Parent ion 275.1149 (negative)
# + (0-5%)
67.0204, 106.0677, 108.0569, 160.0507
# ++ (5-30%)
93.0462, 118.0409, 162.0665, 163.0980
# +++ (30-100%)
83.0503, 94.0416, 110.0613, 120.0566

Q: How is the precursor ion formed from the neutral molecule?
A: [M-H]-
Q: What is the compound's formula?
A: C13H16N4O3
Q: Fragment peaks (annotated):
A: 163.0980 C8H11N4-, 162.0665 C8H8N3O-, 120.0566 C6H6N3-, 118.0409 C6H4N3-, 110.0613 C6H8NO-, 94.0416 C4H4N3-, 93.0462 C5H5N2-, 83.0503 C5H7O-
Q: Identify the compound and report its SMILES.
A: O=C(O)C1CC1C(=O)N1CCN(c2cccnn2)CC1
Q: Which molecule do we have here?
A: 2-[4-(pyridazin-3-yl)piperazine-1-carbonyl]cyclopropane-1-carboxylic acid
Q: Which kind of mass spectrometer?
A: Bruker timsTOF Pro 2
Q: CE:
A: 40 eV
Q: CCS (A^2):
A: 167.4
